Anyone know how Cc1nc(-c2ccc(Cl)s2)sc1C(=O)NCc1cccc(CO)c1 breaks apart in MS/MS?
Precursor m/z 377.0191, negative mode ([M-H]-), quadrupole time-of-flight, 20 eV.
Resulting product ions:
**BIG PEAKS (over 30%)** 162.056 [C9H8NO2-], 213.956 [C8H5ClNS2-]
**MID-SIZE PEAKS (5 to 30%)** 70.996, 160.041
**SMALL PEAKS (up to 5%)** 132.046 [C8H6NO-], 177.979 [C8H4NS2-], 377.020 [C17H14ClN2O2S2-]
